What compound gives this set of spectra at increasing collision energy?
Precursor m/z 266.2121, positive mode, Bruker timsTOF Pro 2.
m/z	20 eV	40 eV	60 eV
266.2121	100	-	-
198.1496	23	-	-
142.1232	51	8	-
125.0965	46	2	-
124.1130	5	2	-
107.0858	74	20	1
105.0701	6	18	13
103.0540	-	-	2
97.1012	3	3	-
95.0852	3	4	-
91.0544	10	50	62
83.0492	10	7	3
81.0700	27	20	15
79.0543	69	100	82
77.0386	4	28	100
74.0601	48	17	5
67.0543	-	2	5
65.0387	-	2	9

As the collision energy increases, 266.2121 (C16H28NO2+) gives way to 77.0386 (C6H5+) as the dominant ion.
Adduct	[M+H]+
Formula	C16H27NO2
Smiles	O=C(CCC1CCCC1)NC1CCOC(C2CC2)C1
